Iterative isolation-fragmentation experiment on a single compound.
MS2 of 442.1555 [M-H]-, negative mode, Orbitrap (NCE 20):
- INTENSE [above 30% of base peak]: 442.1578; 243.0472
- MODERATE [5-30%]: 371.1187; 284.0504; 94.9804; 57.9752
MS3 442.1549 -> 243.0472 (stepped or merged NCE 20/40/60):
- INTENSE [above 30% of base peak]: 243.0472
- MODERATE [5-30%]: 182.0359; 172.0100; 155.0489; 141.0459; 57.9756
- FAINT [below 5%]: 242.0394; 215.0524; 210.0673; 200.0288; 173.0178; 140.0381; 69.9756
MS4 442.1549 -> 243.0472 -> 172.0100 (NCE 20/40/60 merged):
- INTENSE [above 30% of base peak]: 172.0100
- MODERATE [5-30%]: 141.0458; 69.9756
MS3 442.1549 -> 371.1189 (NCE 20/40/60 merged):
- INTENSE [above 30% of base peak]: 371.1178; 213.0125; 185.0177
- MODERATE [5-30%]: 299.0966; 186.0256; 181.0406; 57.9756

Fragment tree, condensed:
C21H24N5O4S- -(C9H15N2O3)-> C12H9N3OS-
FORMULA	C21H25N5O4S
SMILES	CCOC(=O)N1CCN(C(=O)CSc2nc3c([nH]c4ccccc43)c(=O)n2CC)CC1
